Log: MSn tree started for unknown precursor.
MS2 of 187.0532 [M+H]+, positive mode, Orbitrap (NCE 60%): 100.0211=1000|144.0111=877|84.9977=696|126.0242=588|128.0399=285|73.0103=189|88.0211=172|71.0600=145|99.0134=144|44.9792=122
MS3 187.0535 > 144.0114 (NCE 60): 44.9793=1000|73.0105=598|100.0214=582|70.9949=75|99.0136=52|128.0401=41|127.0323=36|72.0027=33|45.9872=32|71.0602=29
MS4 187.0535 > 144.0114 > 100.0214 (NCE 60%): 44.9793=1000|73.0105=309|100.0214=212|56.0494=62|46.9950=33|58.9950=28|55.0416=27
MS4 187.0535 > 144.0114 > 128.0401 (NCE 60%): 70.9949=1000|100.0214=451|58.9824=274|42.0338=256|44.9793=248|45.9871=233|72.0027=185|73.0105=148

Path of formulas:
C7H11N2O2S+ -(C2H5N)-> C5H6NO2S+ -(CO2)-> C4H6NS+
Molecular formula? C7H10N2O2S. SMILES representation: Cc1nc(N(C)C)sc1C(=O)O.
